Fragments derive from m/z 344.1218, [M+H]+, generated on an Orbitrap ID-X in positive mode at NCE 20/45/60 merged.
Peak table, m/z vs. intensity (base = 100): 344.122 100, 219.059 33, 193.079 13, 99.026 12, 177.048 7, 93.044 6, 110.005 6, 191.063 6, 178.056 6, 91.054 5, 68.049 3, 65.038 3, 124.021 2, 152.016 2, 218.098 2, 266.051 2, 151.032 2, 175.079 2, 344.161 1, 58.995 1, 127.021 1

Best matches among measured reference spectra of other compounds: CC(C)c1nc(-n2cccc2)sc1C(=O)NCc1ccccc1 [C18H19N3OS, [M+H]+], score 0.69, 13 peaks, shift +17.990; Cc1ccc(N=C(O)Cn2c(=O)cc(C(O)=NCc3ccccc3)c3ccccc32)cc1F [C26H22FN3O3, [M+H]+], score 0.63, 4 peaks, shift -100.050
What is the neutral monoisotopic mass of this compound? 343.1155
Empirical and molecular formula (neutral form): C18H18FN3OS
Major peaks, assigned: 219.059 C11H11N2OS+, 193.079 C10H13N2S+, 191.063 C10H11N2S+, 178.056 C9H10N2S+, 177.048 C9H9N2S+, 91.054 C7H7+
Translate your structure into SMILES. Cc1ccc(NC(=O)c2sc(-n3cccc3)nc2C(C)C)cc1F
Name: N-(3-FLUORO-4-METHYLPHENYL)-4-(PROPAN-2-YL)-2-(1H-PYRROL-1-YL)-1,3-THIAZOLE-5-CARBOXAMIDE
